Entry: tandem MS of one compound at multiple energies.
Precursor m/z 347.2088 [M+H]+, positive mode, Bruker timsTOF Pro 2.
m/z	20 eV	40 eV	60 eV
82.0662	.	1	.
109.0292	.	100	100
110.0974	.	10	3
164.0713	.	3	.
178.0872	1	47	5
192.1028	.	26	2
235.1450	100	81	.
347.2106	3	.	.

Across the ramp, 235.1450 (C13H19N2O2+) is the base peak at the low end and 109.0292 (C6H5O2+) at the high end.
FORMULA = C18H26N4O3
NAME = 2-methyl-N-(1-{1-[3-(propan-2-yl)-1,2,4-oxadiazol-5-yl]ethyl}piperidin-4-yl)furan-3-carboxamide
SMILES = Cc1occc1C(=O)NC1CCN(C(C)c2nc(C(C)C)no2)CC1
